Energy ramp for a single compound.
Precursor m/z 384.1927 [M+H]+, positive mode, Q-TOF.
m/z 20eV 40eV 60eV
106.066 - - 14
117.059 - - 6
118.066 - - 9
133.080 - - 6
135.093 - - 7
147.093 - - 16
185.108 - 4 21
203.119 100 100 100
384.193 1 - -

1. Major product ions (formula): 203.119 C12H15N2O+, 185.108 C12H13N2+, 147.093 C9H11N2+, 106.066 C7H8N+
2. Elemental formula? C21H25N3O4
3. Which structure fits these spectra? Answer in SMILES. COc1ccc(OC)c(NC(=O)C(C)Nc2cccc(N3CCCC3=O)c2)c1
